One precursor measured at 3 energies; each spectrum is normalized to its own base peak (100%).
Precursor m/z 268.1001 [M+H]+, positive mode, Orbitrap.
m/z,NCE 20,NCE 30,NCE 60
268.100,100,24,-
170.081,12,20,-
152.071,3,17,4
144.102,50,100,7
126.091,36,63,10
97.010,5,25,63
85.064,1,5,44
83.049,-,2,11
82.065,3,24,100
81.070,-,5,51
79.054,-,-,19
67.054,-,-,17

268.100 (C13H18NO3S+) dominates at low energy and 82.065 (C5H8N+) at high energy.
Fragments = 170.081 C8H12NO3+, 152.071 C8H10NO2+, 144.102 C7H14NO2+, 126.091 C7H12NO+, 97.010 C5H5S+, 85.064 C5H9O+, 83.049 C5H7O+, 82.065 C5H8N+
Formula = C13H17NO3S
Smiles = O=C(O)CC1CCN(C(=O)Cc2cccs2)CC1
